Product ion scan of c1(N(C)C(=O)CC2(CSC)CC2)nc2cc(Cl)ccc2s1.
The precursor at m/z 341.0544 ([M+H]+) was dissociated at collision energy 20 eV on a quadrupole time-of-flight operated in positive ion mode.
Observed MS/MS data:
95.0491(6)[C6H7O+] 101.0422(27)[C5H9S+] 115.0580(9)[C6H11S+] 143.0531(100)[C7H11OS+] 199.0096(13)[C8H8ClN2S+] 341.0537(3)[C15H18ClN2OS2+]
Collision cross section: 175.1
